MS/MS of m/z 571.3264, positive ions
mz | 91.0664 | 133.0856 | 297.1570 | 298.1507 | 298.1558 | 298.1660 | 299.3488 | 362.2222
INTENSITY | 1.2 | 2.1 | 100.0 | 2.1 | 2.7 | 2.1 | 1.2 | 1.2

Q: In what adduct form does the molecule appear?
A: [2M+Na]+
Q: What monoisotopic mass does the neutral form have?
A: 274.1681
Q: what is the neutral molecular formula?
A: C16H22N2O2
Q: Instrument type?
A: Bruker timsTOF Pro 2
Q: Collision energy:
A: 40 eV
Q: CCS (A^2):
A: 247.2
